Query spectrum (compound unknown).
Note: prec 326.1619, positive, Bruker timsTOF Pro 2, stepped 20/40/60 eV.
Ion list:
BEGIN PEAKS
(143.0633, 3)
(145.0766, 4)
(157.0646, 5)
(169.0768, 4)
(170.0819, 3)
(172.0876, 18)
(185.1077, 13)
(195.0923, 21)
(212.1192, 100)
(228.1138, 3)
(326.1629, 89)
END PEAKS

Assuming [M+H]+, what neutral mass results? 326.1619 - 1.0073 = 325.1546 Da.
Taking C17H19N5O2 from the 31 candidates at 10 ppm (+2.3 ppm error, RDBE 11).
Which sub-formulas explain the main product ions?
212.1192 C13H14N3+, loss of C4H6N2O2
195.0923 C13H11N2+, loss of C4H9N3O2
172.0876 C10H10N3+, loss of C7H10N2O2
169.0768 C11H9N2+, loss of C6H11N3O2
145.0766 C9H9N2+, loss of C8H11N3O2
Annotation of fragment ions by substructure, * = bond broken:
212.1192 *C1CN(c2ncnc3ccc(C)cc23)CC1*
145.0766 *c1ncnc2ccc(C)cc12
Our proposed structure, Cc1ccc2ncnc(N3CC(O)C(Oc4cnn(C)c4)C3)c2c1, matches the formula C17H19N5O2.
